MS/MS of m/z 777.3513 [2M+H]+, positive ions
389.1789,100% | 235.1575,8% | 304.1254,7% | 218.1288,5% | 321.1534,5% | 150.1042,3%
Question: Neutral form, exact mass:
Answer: 388.1711
Question: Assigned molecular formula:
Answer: C20H22F2N4O2
Question: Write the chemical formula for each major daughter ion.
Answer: 389.1789 C20H23F2N4O2+; 304.1254 C16H16F2N3O+; 218.1288 C12H16N3O+
Question: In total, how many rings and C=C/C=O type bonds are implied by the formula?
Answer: 11
Question: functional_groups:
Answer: amide, benzene ring, pyrrolidine, imidazole, aryl fluoride
Question: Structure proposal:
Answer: N1(C(=O)Cc2cc(F)ccc2F)CC(NC(=O)C2CC2)C(c2nccn2C)C1
Question: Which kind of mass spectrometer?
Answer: Bruker timsTOF Pro 2
Question: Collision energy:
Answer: 20/40/60 eV combined
Question: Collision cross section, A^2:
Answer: 262.9
